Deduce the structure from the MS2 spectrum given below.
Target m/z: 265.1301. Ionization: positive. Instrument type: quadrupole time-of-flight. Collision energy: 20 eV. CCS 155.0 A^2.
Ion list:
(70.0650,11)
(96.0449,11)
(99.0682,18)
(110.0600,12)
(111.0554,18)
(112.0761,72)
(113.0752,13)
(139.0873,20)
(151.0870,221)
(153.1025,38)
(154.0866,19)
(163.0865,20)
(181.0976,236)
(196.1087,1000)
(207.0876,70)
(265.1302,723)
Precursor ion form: [M+H]+. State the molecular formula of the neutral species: C12H16N4O3. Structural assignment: Cc1noc(C2CN(Cc3ccon3)CC(C)O2)n1.
